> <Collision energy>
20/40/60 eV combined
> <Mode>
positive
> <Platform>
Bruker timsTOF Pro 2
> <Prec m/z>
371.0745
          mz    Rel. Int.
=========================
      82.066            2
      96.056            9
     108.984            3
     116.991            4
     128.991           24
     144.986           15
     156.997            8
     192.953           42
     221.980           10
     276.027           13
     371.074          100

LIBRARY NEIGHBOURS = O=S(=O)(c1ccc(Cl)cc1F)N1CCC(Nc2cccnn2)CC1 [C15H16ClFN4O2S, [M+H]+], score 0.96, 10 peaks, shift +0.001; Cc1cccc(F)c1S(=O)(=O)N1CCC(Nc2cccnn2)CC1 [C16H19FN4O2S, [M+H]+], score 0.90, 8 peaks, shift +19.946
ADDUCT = [M+H]+
NEUTRAL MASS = 370.0667
CANDIDATE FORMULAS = C12H19FN2O6S2 (+1.0 ppm), C15H16ClFN4O2S (+1.5 ppm), C13H15N4O7P (-1.7 ppm), C15H18F4O2S2 (-3.3 ppm); 169 CHNOPSFCl formulas within 10 ppm
FORMULA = C15H16ClFN4O2S
FRAGMENTS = 276.027 C11H12ClFNO2S+, 221.980 C7H6ClFNO2S+, 192.953 C6H3ClFO2S+, 128.991 C6H3ClF+
SMILES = O=S(=O)(c1ccc(F)cc1Cl)N1CCC(Nc2cccnn2)CC1
NAME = N-[1-(2-chloro-4-fluorobenzenesulfonyl)piperidin-4-yl]pyridazin-3-amine
